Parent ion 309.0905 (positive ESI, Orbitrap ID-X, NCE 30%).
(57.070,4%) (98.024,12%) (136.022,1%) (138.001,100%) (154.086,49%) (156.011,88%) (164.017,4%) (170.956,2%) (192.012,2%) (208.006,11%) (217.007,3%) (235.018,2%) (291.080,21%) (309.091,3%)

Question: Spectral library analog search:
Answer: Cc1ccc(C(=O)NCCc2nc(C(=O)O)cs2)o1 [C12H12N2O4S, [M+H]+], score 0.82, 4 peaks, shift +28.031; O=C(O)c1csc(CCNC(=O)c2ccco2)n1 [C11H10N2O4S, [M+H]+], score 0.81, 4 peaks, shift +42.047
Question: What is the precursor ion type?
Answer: [M+H]+
Question: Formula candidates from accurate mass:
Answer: C14H16N2O4S (+0.5 ppm), C13H18ClFO5 (+1.8 ppm), C9H11F3N6O3 (-4.1 ppm), C9H16F4N2O3S (+4.7 ppm); 36 CHNOPSFCl formulas within 5 ppm
Question: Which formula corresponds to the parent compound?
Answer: C14H16N2O4S
Question: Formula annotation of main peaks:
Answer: 156.011 C6H6NO2S+, 154.086 C8H12NO2+, 138.001 C6H4NOS+
Question: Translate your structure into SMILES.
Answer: CCCCN1C(=O)CC(Sc2ncccc2C(=O)O)C1=O
